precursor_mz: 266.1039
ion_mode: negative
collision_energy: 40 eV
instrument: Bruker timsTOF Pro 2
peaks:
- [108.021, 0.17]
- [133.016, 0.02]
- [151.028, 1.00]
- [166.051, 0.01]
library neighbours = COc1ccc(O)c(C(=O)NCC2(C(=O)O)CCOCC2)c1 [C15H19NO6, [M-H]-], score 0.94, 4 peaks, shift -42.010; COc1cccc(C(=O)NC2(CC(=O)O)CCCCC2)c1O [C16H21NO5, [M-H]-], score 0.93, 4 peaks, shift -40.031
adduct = [M-H]-
formula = C13H17NO5
rdbe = 6
smiles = COc1ccc(O)c(C(=O)NCC(C)(C)C(=O)O)c1
